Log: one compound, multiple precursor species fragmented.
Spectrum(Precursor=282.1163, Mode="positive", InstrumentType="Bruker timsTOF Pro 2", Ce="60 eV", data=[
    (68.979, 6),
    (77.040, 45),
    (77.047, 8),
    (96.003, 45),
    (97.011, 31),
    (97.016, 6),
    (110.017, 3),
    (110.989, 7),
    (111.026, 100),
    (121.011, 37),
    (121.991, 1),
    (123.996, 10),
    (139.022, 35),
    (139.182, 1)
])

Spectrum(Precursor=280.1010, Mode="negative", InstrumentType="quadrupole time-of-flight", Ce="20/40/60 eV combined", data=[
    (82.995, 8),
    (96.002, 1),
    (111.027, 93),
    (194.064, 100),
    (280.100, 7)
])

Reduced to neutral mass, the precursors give 281.1090 from 282.1163 as [M+H]+; 281.1083 from 280.1010 as [M-H]-.
Q: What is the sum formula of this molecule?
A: C14H19NO3S
Q: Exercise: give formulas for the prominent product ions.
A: from the [M-H]- precursor, 194.064 C10H12NOS-; 111.027 C6H7S-; 82.995 C4H3S-
Q: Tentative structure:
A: c1csc(C(=O)N(CC(C)C(=O)O)C2CC2)c1CC
Q: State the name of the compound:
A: 3-[N-cyclopropyl-1-(3-ethylthiophen-2-yl)formamido]-2-methylpropanoic acid
